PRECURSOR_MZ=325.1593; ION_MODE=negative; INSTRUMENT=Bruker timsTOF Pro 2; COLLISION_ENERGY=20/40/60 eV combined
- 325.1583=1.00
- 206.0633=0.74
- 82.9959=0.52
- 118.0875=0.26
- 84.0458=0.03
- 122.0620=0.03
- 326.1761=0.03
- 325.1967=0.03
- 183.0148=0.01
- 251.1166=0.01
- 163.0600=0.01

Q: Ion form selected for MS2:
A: [M-H]-
Q: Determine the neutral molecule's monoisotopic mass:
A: 326.1664
Q: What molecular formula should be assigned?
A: C16H26N2O3S
Q: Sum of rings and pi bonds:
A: 5
Q: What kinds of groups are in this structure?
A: alcohol; methoxy; urea; thiophene
Q: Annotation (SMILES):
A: COCC(O)CN(C)C(=O)NC(c1cccs1)C1CCCC1
